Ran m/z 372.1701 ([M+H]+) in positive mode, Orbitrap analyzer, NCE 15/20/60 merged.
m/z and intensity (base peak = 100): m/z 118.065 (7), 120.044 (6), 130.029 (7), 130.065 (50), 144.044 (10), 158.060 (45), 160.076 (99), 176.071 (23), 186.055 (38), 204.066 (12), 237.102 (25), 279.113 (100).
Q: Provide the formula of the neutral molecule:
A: C23H21N3O2
Q: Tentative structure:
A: CC1(CC(=O)Nc2ccccc2)Nc2ccccc2C(=O)N1c1ccccc1
